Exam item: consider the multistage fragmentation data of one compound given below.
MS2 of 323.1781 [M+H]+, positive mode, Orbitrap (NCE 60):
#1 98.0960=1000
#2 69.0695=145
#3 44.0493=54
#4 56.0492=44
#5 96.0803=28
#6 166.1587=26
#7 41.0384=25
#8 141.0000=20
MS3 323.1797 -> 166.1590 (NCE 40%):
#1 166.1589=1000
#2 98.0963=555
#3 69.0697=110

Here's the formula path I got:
C17H27N2O2S+ -(C6H7NO2S)-> C11H20N+
1. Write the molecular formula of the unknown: C17H26N2O2S
2. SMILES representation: O=S(=O)(NCC1CCN(C2CCCC2)CC1)c1ccccc1
